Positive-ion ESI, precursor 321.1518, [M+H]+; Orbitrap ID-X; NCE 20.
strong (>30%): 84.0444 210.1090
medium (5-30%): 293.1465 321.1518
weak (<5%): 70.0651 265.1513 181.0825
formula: C16H18F2N4O
groups: amide, benzene ring, piperidine, aryl fluoride
smiles: Cn1cc(C(=O)N2CCC(Cc3ccc(F)c(F)c3)CC2)nn1
